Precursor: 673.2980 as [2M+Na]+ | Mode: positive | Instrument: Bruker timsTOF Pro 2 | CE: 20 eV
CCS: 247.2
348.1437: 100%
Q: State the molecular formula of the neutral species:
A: C17H19N5O2
Q: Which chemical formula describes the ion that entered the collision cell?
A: C34H38N10NaO4+
Q: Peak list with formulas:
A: 348.1437 C17H19N5NaO2+
Q: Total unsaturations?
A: 11
